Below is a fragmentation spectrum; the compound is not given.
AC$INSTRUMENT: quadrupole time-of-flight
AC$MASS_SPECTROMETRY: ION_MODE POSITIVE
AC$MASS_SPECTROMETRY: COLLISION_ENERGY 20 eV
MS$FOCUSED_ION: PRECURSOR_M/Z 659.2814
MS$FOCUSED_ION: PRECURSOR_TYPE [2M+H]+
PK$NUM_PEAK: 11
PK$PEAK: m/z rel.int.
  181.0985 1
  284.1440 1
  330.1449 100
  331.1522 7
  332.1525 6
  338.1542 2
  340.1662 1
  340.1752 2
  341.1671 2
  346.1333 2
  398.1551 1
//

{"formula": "C17H19N3O4", "name": "5-[2-(4,5,6,7-tetrahydro-1H-indazol-3-yl)acetyl]-4H,5H,6H,7H-furo[3,2-c]pyridine-4-carboxylic acid", "smiles": "O=C(O)C1c2ccoc2CCN1C(=O)Cc1n[nH]c2c1CCCC2"}
